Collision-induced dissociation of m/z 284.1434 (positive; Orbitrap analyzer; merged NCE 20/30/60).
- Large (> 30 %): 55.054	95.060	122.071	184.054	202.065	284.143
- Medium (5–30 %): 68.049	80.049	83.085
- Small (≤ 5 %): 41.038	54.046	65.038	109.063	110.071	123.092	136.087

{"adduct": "[M+H]+", "formula": "C13H21N3O2S", "smiles": "O=S(=O)(CCn1cc(C2CC2)nn1)C1CCCCC1"}
